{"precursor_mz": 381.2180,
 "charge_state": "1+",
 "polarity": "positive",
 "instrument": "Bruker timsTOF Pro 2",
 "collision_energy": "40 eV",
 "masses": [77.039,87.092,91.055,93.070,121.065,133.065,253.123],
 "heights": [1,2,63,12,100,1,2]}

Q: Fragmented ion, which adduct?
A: [M+H]+
Q: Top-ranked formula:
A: C23H28N2O3
Q: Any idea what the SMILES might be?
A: COc1ccccc1CN1CCN(C(=O)CC2CCOc3ccccc32)CC1
